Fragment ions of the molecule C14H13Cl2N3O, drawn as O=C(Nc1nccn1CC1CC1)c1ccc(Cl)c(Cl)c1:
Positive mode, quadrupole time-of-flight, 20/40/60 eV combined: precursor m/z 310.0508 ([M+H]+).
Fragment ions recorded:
Large (30-100%): 144.961, 172.957, 256.004, 310.051
Medium (5-30%): 237.994
Collision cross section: 168.7
